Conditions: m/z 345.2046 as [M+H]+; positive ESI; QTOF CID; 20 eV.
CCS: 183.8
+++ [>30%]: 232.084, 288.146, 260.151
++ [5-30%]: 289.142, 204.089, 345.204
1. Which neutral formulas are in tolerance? C9H26ClFN10O (+2.8 ppm), C17H24N6O2 (+3.6 ppm), C12H22F2N10 (-6.9 ppm), C25H25F (+9.6 ppm); 35 CHNOPSFCl formulas within 10 ppm
2. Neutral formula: C17H24N6O2
3. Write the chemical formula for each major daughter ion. 288.146 C14H18N5O2+; 260.151 C13H18N5O+; 232.084 C10H10N5O2+
4. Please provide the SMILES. c1(=O)[nH]c(N2CCCC2C(=O)NC2CC2)nc2c1cnn2C(C)(C)C
